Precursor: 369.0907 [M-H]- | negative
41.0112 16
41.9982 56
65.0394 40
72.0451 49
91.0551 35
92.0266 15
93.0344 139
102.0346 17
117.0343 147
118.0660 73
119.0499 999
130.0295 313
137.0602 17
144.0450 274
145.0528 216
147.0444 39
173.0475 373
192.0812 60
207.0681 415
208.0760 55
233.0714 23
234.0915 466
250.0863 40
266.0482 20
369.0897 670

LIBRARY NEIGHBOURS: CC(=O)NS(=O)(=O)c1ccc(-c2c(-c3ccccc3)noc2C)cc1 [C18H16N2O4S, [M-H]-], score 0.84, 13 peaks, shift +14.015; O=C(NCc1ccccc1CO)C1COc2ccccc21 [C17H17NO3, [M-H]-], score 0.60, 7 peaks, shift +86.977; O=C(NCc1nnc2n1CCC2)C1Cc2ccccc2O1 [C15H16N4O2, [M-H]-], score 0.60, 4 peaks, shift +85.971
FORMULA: C19H18N2O4S
FRAGMENTS: 234.0915 C16H12NO-, 145.0528 C9H7NO-, 144.0450 C9H6NO-
DIAGNOSTIC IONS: 41.9982 = cyanate
CLASS: Benzenesulfonamides
NAME: Parecoxib
SMILES: CCC(=O)NS(=O)(=O)c1ccc(-c2c(-c3ccccc3)noc2C)cc1
INSTRUMENT: Orbitrap ID-X, MSn scans merged into one pseudo-MS2
COLLISION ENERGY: NCE 20/40/45/60 merged
